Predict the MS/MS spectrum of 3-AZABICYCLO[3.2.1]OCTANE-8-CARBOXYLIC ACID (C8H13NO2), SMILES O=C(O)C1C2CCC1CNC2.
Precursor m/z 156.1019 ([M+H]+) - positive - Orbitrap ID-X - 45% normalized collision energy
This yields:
x: [156.1019,138.0913,121.0646,120.0806,110.0962,95.0853,95.0489,93.0696,91.0540,81.0696,79.0539,67.0539,55.0540,44.0493,43.0177]
h: [1.00,0.92,0.05,0.03,0.35,0.18,0.07,0.29,0.12,0.85,0.07,0.12,0.02,0.11,0.03]
